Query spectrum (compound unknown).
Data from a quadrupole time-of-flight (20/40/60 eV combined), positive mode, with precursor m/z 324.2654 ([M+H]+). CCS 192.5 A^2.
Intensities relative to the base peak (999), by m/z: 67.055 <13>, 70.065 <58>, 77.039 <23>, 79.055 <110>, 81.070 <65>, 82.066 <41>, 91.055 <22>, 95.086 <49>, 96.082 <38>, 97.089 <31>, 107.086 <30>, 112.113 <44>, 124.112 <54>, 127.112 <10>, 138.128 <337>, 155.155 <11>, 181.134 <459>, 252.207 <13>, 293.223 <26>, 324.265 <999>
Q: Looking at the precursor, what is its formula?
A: C18H34N3O2+
Q: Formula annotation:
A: C18H33N3O2
Q: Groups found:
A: methoxy; tertiary amine; urea; piperidine
Q: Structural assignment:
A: COC1(C)CC(NC(=O)NC2CC3CCCC(C2)N3C)C1(C)C
